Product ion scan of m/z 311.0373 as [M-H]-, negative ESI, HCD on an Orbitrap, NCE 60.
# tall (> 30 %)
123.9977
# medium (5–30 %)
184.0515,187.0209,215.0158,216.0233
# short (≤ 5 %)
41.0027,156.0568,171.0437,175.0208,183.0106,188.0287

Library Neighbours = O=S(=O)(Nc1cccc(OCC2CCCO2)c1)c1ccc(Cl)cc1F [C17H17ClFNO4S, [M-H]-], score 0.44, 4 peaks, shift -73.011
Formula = C17H12O4S
Precursor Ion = C17H11O4S-
Rdbe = 12
Smiles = O=C(Oc1ccc(Sc2ccc(O)cc2)cc1)c1ccco1
Name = 4-[(4-hydroxyphenyl)sulfanyl]phenyl 2-furoate
